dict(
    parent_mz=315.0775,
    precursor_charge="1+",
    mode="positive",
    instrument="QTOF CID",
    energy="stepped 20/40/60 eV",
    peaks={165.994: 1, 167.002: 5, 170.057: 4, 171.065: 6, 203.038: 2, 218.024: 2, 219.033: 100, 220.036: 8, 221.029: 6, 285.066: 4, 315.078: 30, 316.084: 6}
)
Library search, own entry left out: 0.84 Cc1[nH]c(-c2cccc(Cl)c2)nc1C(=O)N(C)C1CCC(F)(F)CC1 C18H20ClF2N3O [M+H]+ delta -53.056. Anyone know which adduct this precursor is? [M+Na]+. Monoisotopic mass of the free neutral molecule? 292.0882. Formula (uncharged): C14H16N2O3S. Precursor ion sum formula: C14H16N2NaO3S+. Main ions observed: 219.033 C9H10NNaO2S+; 171.065 C9H10NNaO+; 167.002 C5H6NNaO2S+. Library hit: 2-[(5-methyl-1,2-oxazol-3-yl)methanesulfinyl]-N-(4-methylphenyl)acetamide. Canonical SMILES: Cc1ccc(NC(=O)CS(=O)Cc2cc(C)on2)cc1.
